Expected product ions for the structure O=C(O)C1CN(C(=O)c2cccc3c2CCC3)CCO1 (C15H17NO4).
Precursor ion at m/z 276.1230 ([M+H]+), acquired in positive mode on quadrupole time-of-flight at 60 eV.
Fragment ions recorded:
-----
115.055 = 100 C9H7+,
91.055 = 54 C7H7+,
117.071 = 41 C9H9+,
145.066 = 7 C10H9O+
-----
